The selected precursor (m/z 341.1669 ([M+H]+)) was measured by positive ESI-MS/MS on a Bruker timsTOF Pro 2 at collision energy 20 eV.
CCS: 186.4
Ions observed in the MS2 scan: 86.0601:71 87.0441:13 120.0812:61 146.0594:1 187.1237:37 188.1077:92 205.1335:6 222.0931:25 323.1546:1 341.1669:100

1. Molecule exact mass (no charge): 340.1587
2. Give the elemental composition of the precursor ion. C20H22FN2O2+
3. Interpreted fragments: 222.0931 C12H13FNO2+, 205.1335 C12H17N2O+, 120.0812 C8H10N+, 86.0601 C4H8NO+
4. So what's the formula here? C20H21FN2O2
5. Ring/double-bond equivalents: 11
6. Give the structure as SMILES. O=C(Cc1cccc(F)c1)NCCCC(=O)N1Cc2ccccc2C1
7. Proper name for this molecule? N-[4-(2,3-dihydro-1H-isoindol-2-yl)-4-oxobutyl]-2-(3-fluorophenyl)acetamide
